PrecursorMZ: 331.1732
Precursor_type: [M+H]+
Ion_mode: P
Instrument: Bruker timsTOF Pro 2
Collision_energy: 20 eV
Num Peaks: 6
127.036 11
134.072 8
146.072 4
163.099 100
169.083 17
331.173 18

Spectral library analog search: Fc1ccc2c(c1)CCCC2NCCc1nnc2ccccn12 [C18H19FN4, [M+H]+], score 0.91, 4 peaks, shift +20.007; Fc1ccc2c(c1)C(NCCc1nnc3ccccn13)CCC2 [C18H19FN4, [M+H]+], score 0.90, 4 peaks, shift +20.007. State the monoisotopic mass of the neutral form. 330.1656. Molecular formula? C18H20F2N4. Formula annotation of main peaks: 169.083 C10H11F2+, 163.099 C8H11N4+, 146.072 C8H8N3+, 134.072 C7H8N3+, 127.036 C7H5F2+. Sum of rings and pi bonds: 10. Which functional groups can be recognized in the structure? secondary amine, benzene ring, pyridine, aryl fluoride. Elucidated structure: CC(C)C(NCCc1nnc2ccccn12)c1ccc(F)c(F)c1.
